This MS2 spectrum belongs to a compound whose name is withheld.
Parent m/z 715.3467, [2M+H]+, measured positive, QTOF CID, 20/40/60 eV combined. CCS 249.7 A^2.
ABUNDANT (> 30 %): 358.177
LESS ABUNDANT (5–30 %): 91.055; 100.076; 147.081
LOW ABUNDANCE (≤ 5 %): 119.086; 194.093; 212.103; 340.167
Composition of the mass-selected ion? C38H47N6O8+
Give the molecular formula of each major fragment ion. 358.177 C19H24N3O4+, 147.081 C10H11O+, 119.086 C9H11+, 100.076 C5H10NO+, 91.055 C7H7+
What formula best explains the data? C19H23N3O4
Functional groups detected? amide; alcohol; methoxy; tertiary amine; benzene ring; pyrrolidine
Assigned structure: COc1ccccc1C1(NC(=O)c2coc(CN3CCC(O)C3)n2)CC1
Which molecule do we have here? 2-{[(3S)-3-hydroxypyrrolidin-1-yl]methyl}-N-[1-(2-methoxyphenyl)cyclopropyl]-1,3-oxazole-4-carboxamide
